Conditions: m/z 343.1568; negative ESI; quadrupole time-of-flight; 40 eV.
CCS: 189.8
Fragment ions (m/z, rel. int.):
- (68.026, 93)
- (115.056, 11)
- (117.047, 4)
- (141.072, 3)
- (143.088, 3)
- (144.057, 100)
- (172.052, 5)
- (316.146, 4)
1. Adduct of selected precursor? [M-H]-
2. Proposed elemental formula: C21H20N4O
3. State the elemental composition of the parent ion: C21H19N4O-
4. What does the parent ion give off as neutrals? CHN (hydrogen cyanide) to 316.146
5. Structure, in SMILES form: O=C(NCC1CC12CCc1ccccc12)c1cccc(-n2cncn2)c1
6. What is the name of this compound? N-({2',3'-dihydrospiro[cyclopropane-1,1'-inden]-3-yl}methyl)-3-(1H-1,2,4-triazol-1-yl)benzamide
